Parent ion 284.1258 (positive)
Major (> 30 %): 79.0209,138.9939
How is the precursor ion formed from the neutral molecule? [M+Na]+. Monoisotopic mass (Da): 261.1365. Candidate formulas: C15H19NO3 (+0.3 ppm), C10H20ClN5O (+3.6 ppm), C9H20N5O2P (+4.3 ppm); 6 CHNOPSFCl formulas within 5 ppm. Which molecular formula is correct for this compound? C15H19NO3. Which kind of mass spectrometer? Orbitrap ID-X. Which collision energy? NCE 60%.
